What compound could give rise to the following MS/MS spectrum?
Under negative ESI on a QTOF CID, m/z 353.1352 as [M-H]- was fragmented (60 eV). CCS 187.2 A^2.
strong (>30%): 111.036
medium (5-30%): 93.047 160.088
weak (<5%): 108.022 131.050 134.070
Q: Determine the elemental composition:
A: C15H17F3N6O
Q: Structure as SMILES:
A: O=C(Nc1cnn(CC(F)F)c1)N1CCN(c2ncccc2F)CC1
